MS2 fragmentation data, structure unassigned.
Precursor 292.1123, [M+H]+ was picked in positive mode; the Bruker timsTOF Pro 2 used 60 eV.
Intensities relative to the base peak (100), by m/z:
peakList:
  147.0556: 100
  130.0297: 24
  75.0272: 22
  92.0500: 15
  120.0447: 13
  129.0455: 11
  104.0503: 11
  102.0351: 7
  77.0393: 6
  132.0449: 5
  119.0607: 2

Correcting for [M+H]+, the parent compound comes out at 292.1123 - 1.0073 = 291.1050 Da.
Filtering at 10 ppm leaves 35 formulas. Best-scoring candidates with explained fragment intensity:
C14H17N3O2S +3.0 ppm, 100%
C9H18ClN7S +5.9 ppm, 92%
C16H18ClNO2 +8.3 ppm, 90%
C15H18NO3P +8.9 ppm, 90%
C9H15F2N7S -9.4 ppm, 95%
Top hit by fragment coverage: C14H17N3O2S [+3.0 ppm, RDBE 8]
Going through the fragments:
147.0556 C8H7N2O+, loss of C6H11NOS
130.0297 C8H4NO+, loss of C6H14N2OS
129.0455 C8H5N2+, loss of C6H13NO2S
77.0393 C6H5+, loss of C8H13N3O2S; phenyl
75.0272 C3H7S+, loss of C11H11N3O2
Which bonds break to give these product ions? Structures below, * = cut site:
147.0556 *c1nc2ccccc2c(=O)[nH]1
75.0272 *C(C)SC
Structure: CSC(C)C(=O)N(C)Cc1nc2ccccc2c(=O)[nH]1 (C14H17N3O2S).
